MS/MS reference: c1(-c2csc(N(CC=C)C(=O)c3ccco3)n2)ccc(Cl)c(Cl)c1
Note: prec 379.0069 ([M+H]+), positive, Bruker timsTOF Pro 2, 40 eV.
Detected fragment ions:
# Intense
270.9495 95.0134
# Moderate
310.9801 309.9740 275.0037 167.9803 134.0610
# Faint
235.9818
